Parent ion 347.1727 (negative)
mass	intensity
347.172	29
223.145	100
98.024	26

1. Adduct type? [M-H]-
2. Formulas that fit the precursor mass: C17H24N4O4 (+0.6 ppm), C19H31Cl2F (+3.7 ppm), C16H28O8 (+4.5 ppm), C17H24F4N2O (-7.2 ppm), C14H28N4O4S (-9.0 ppm); 38 CHNOPSFCl formulas within 10 ppm
3. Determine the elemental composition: C17H24N4O4
4. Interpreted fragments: 223.145 C12H19N2O2-, 98.024 C4H4NO2-
5. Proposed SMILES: CC1CCC(N2CC(C(=O)Nc3ccn(CC(=O)O)n3)CC2=O)CC1
6. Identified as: 2-{3-[1-(4-methylcyclohexyl)-5-oxopyrrolidine-3-amido]-1H-pyrazol-1-yl}acetic acid
7. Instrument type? Bruker timsTOF Pro 2
8. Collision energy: 20/40/60 eV combined
9. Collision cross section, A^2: 181.4
